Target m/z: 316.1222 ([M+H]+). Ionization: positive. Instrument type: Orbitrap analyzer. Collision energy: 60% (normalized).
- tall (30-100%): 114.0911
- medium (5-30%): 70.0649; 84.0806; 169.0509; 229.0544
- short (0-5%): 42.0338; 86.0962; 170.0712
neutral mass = 315.1154
precursor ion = C15H18N5OS+
fragments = 229.0544 C11H9N4S+; 169.0509 C9H5N4+; 114.0911 C6H12NO+; 84.0806 C5H10N+; 70.0649 C4H8N+; 42.0338 C2H4N+
neutral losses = C4H9NO (morpholine) to 229.0544
formula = C15H17N5OS
rdbe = 10
groups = tertiary amine; thioether; benzene ring; indole; morpholine
smiles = C1COCCN1CCSc1nnc2c(n1)[nH]c1ccccc12
name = 3-[(2-morpholin-4-ylethyl)thio]-5H-[1,2,4]triazino[5,6-b]indole
